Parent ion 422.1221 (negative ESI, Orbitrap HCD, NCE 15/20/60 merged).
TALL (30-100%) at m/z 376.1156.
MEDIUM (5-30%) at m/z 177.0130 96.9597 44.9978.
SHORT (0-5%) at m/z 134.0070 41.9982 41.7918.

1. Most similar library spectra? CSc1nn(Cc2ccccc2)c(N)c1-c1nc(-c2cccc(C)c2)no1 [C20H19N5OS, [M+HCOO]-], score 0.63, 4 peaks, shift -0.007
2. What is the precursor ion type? [M+HCOO]-
3. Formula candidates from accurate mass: C14H26ClF2NO4S (0.0 ppm), C12H20ClF4N5O2 (-0.7 ppm), C18H23N3O2S2 (+1.9 ppm), C16H28NO3PS2 (-2.5 ppm), C10H19F4N7O2S (-4.8 ppm); 53 CHNOPSFCl formulas within 5 ppm
4. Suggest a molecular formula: C18H23N3O2S2
5. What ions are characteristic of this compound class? 41.9982 = cyanate
6. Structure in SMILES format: O=C(NCC1(N2CCOCC2)CCSCC1)c1ccc2ncsc2c1
